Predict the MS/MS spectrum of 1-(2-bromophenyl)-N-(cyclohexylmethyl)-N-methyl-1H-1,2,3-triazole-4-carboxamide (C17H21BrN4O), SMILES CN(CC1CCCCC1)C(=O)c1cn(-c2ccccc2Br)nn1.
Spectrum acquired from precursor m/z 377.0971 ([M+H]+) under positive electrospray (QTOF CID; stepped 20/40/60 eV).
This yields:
95.087 11 C7H11+
97.102 15 C7H13+
117.058 52
126.129 13 C8H16N+
128.144 12 C8H18N+
130.066 97
145.053 72 C7H5N4+
166.124 33
168.139 15
183.976 26
193.961 15
209.992 51
221.956 95
223.971 100
349.093 63
377.098 13 C17H22BrN4O+
Ion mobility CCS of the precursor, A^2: 178.8
